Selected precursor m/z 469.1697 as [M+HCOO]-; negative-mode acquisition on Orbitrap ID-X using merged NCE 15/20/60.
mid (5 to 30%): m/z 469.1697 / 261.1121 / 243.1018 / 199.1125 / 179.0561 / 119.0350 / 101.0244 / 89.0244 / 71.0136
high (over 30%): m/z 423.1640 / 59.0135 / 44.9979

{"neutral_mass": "424.1733", "formula": "C21H28O9", "fragments": "423.1640 C21H27O9-, 261.1121 C15H17O4-, 199.1125 C14H15O-, 119.0350 C4H7O4-, 89.0244 C3H5O3-, 71.0136 C3H3O2-, 59.0135 C2H3O2-, 44.9979 CHO2-", "groups": "lactone; ketone; alcohol; glycoside", "smiles": "CC1=C2C(=O)C=C(COC3OC(CO)C(O)C(O)C3O)C2C2OC(=O)C(C)C2CC1", "name": "Crepidiaside B"}
